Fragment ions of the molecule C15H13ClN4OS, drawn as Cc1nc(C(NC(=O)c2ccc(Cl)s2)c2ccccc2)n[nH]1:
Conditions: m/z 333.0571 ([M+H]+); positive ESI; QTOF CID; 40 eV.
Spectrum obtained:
Major (above 30% of base peak) | 131.0611 144.9519 [C5H2ClOS+] 172.0878 [C10H10N3+]
Moderate (5-30%) | 84.0558 [C3H6N3+]
Minor (below 5%) | 77.0388 [C6H5+] 103.0543 104.0499 [C7H6N+]
